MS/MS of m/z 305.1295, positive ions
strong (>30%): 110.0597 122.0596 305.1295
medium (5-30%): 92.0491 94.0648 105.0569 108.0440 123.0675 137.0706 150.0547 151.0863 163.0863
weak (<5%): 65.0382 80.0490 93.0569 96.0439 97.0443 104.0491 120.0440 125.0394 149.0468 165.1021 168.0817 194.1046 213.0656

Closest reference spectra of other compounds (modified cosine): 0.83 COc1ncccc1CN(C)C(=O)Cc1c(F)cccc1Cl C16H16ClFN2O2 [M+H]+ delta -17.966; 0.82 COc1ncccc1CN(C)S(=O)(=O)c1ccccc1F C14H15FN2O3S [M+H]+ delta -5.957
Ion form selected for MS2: [M+H]+
Which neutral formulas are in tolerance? C16H17FN2O3 (-0.3 ppm), C12H21F4O2P (+2.3 ppm), C13H18F2N2O4 (-4.1 ppm); 22 CHNOPSFCl formulas within 5 ppm
Top-ranked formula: C16H17FN2O3
Interpreted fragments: 163.0863 C9H11N2O+, 122.0596 C7H8NO+, 110.0597 C6H8NO+, 105.0569 C7H7N+, 94.0648 C6H8N+
How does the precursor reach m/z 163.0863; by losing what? C7H7FO2
What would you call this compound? 2-(4-FLUOROPHENOXY)-N-[(2-METHOXYPYRIDIN-3-YL)METHYL]-N-METHYLACETAMIDE
Output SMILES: COc1ncccc1CN(C)C(=O)COc1ccc(F)cc1
Which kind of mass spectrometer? Orbitrap ID-X
Collision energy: stepped or merged NCE 20/30/60
